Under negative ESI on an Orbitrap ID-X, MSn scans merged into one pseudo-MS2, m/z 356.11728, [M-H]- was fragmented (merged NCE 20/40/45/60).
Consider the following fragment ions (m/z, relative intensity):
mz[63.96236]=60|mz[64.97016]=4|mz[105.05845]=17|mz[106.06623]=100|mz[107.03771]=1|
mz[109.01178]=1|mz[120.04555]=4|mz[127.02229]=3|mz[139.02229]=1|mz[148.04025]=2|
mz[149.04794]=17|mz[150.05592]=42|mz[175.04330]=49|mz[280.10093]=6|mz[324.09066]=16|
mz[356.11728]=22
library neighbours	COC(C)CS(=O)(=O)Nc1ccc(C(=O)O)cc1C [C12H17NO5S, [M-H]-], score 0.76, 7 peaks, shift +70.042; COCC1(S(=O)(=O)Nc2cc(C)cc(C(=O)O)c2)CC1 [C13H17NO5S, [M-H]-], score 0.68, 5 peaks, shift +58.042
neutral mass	357.1246
formula	C16H23NO6S
precursor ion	C16H22NO6S-
groups	carboxylic acid, methoxy, aniline nitrogen, sulfonamide, benzene ring
smiles	COC(CS(=O)(=O)Nc1ccc(C(=O)O)cc1C)C1CCOCC1
